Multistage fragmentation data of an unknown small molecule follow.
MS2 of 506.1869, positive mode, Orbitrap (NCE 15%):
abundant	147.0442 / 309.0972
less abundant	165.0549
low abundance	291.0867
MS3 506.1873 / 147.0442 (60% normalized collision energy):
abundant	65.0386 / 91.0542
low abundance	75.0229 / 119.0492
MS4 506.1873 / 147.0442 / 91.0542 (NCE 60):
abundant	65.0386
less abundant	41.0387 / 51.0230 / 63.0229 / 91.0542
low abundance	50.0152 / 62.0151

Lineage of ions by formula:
C21H32NO13+, minus C12H25NO11 gives C9H7O2+, minus C2O2 gives C7H7+
- Adduct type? [M+NH4]+
- Formula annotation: C21H28O13
- Chemical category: Hydroxycinnamic acids and derivatives
- Please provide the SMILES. O=C(C=Cc1ccc(O)cc1)OCC1OC(O)C(OC2OC(CO)C(O)C(O)C2O)C(O)C1O
